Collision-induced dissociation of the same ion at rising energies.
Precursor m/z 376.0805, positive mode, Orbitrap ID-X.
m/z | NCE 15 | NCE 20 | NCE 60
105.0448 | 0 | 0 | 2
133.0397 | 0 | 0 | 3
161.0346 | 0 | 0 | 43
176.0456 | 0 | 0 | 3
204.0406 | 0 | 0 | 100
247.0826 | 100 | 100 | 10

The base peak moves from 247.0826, C11H11N4O3+, at the lowest energy to 204.0406, C9H6N3O3+, at the highest.
Name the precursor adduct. [M+H]+
Formula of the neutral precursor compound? C16H14ClN5O4
SMILES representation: Cn1c(=O)[nH]c(=O)c2cc(C(=O)NCCOc3ncccc3Cl)cnc21
